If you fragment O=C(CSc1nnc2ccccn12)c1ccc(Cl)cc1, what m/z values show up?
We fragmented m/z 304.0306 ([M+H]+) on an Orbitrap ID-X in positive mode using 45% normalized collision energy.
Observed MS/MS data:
+++ (>30%) at m/z 151.020.
++ (5-30%) at m/z 304.031 / 150.012 / 125.015 / 120.056 / 96.044 / 93.045.
+ (<5%) at m/z 94.053.
